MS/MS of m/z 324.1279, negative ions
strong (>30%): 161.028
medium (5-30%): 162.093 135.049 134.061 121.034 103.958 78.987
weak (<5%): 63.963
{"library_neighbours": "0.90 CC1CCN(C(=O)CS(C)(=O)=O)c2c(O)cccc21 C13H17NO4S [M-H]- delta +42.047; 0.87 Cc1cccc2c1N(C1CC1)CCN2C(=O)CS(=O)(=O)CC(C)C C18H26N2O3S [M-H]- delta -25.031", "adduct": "[M-H]-", "neutral_mass": "325.1348", "formula": "C16H23NO4S", "fragments": "162.093 C10H12NO-; 161.028 C6H9O3S-; 135.049 C5H11O2S-; 134.061 C8H8NO-; 121.034 C4H9O2S-; 103.958 C2O3S-; 78.987 CH3O2S-; 63.963 O2S-", "smiles": "c1cc(O)c2c(c1)C(C)CCN2C(=O)CS(=O)(=O)CC(C)C", "instrument": "Bruker timsTOF Pro 2", "collision_energy": "20/40/60 eV combined", "ccs": "172.4"}
